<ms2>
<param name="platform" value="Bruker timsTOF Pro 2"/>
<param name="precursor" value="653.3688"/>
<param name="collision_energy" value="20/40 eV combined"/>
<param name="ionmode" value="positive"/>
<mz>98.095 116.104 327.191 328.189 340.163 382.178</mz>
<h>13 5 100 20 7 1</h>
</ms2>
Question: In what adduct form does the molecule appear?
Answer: [2M+H]+
Question: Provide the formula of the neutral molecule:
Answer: C17H24F2N2O2
Question: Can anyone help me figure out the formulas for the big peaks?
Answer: 98.095 C6H12N+
Question: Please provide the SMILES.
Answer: CC(C)C(NC(=O)N1CC(C(C)(C)O)C1)c1ccc(F)cc1F
